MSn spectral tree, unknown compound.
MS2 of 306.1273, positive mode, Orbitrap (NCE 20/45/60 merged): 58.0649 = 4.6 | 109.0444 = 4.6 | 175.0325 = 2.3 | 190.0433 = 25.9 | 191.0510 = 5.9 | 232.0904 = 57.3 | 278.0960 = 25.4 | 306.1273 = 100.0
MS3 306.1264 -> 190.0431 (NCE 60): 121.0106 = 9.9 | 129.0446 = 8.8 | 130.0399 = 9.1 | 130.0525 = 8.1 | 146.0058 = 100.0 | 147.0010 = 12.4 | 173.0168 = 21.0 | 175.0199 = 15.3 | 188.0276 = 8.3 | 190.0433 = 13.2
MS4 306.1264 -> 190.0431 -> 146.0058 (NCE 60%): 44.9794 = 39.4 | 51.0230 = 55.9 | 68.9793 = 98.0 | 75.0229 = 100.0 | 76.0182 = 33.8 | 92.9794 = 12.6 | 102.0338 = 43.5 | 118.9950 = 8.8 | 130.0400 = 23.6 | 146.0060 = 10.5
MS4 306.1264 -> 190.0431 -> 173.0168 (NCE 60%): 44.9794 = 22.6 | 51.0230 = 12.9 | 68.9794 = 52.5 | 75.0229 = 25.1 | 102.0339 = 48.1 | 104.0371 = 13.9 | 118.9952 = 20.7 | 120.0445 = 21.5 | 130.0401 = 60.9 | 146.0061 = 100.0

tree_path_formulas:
C15H20N3O2S+ -(C6H12O2)-> C9H8N3S+ -(CH4N2)-> C8H4NS+
C15H20N3O2S+ -(C6H12O2)-> C9H8N3S+ -(H3N)-> C9H5N2S+
Adduct	[M+H]+
Formula	C15H19N3O2S
Smiles	CCCNc1ncnc2sc3c(c12)C(C(=O)OCC)CC3
